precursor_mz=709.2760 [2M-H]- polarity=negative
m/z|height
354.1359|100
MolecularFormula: C20H21NO5
What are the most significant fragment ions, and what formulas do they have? 354.1359 C20H20NO5-
Which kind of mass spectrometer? Bruker timsTOF Pro 2
CE: 20 eV
Collision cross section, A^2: 257.4
